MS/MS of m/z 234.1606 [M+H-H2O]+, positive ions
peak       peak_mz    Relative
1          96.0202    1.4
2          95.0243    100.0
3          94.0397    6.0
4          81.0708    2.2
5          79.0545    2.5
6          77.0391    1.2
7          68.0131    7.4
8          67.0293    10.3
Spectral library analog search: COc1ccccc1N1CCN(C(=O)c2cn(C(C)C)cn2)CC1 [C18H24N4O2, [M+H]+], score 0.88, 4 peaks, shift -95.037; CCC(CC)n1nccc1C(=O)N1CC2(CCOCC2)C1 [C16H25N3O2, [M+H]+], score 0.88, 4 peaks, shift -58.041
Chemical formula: C13H21N3O2
Structure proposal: CC(C)n1cnc(C(=O)NCC2CCCC2O)c1
MS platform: Bruker timsTOF Pro 2
Which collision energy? 60 eV
Collision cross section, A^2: 155.0
